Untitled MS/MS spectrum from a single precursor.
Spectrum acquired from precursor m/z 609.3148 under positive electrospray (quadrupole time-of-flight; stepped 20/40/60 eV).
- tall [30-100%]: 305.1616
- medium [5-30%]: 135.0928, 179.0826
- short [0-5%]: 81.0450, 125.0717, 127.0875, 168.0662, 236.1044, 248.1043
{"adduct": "[2M+H]+", "neutral_mass": "304.1535", "precursor_ion": "C30H41N8O6+", "formula": "C15H20N4O3", "rdbe": "8", "name": "3-cyclopropyl-1-[(2R,3R)-2-(1H-pyrazol-4-yl)oxane-3-carbonyl]imidazolidin-4-one", "smiles": "O=C1CN(C(=O)C2CCCOC2c2cn[nH]c2)CN1C1CC1"}
